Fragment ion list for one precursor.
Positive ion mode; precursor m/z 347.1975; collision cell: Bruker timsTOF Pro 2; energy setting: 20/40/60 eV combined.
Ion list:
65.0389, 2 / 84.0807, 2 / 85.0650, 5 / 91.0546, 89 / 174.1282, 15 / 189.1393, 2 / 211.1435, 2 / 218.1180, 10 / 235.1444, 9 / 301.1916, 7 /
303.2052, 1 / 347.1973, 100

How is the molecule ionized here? [M+H]+. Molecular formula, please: C19H26N2O4. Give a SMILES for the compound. O=C(NC1(C(=O)O)CCCN(Cc2ccccc2)C1)C1CCCCO1.
